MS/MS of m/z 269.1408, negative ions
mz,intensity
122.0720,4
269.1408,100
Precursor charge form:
[M-H]-
Molecule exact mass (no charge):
270.1481
Which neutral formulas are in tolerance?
C15H18N4O (+0.1 ppm), C11H23FO6 (+0.8 ppm), C7H22N6O3S (+2.5 ppm); 7 CHNOPSFCl formulas within 5 ppm
Composition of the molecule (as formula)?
C15H18N4O
Fragment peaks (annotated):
122.0720 C6H8N3-
Which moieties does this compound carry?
amide; benzene ring; pyrrolidine
Known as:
5-methyl-3-[1-(2-methylbenzoyl)pyrrolidin-3-yl]-1H-1,2,4-triazole
Predicted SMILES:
Cc1nc(C2CCN(C(=O)c3ccccc3C)C2)n[nH]1
Which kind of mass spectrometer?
Orbitrap ID-X
CE:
NCE 20
